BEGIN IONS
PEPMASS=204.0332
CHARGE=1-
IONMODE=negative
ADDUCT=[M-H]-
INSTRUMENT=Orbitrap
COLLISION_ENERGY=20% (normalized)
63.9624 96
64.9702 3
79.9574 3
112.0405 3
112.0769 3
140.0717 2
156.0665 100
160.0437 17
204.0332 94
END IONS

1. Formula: C7H11NO4S
2. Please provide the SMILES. O=C(O)C12CCCN1S(=O)(=O)CC2
